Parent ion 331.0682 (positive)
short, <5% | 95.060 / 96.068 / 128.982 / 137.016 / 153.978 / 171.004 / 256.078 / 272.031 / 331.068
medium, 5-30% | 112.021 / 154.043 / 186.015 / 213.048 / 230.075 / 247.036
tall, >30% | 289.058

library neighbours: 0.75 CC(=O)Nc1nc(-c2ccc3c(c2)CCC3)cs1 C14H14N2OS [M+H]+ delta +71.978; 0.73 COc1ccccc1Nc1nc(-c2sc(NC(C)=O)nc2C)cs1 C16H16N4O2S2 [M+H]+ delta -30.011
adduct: [M+H]+
candidate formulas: C15H14N4OS2 (+0.1 ppm), C11H19FO6S2 (+0.7 ppm), C12H7FN8O3 (-4.8 ppm); 49 CHNOPSFCl formulas within 5 ppm
formula: C15H14N4OS2
smiles: CC(=O)Nc1nc(C)c(-c2csc(Nc3ccccc3)n2)s1
instrument: Orbitrap ID-X
collision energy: NCE 45%
